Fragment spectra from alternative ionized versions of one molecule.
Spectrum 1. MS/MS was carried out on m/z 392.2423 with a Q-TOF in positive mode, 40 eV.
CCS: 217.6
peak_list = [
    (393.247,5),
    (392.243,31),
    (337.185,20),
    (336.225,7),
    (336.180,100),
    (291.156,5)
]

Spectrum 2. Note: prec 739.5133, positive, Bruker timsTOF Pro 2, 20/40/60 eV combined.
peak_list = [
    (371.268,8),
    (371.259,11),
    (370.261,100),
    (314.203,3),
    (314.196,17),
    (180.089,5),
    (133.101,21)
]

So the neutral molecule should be 369.2531 from 392.2423 as [M+Na]+, 369.2530 from 739.5133 as [2M+H]+.
FORMULA: C21H31N5O
FRAGMENTS: from the [M+Na]+ precursor, 336.180 C17H23N5NaO+
SMILES: CC(C)c1ccc(CN2CCN(C(=O)c3ncn(C(C)(C)C)n3)CC2)cc1
